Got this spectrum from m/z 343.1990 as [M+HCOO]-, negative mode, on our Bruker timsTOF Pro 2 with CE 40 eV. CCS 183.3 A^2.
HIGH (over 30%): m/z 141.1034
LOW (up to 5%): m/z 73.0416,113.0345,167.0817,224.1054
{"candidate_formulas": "C14H26N4O3 (+1.0 ppm), C8H27N8O2P (+4.5 ppm), C14H29ClF2N2 (+6.9 ppm), C12H25F3N4O (+9.2 ppm); 9 CHNOPSFCl formulas within 10 ppm", "formula": "C14H26N4O3", "smiles": "CCN(CC)C(=O)CNC(=O)NCC(=O)NC1CCCC1"}
